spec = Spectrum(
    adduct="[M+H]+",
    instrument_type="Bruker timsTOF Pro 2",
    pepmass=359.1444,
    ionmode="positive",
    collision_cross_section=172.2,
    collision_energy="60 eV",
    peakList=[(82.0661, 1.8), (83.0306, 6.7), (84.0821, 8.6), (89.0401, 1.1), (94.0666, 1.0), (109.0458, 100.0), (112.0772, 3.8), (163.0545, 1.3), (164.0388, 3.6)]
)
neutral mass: 358.1363
precursor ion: C16H24FN2O4S+
fragments: 112.0772 C6H10NO+, 109.0458 C7H6F+, 84.0821 C5H10N+
diagnostic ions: 109.0458 = fluorobenzyl, 84.0821 = tetrahydropyridinium (piperidine type)
formula: C16H23FN2O4S
rdbe: 6
groups: carboxylic acid; sulfonamide; benzene ring; piperidine; aryl fluoride
smiles: C1CN(S(=O)(=O)NC(CC)Cc2ccc(F)cc2)CCC1C(=O)O
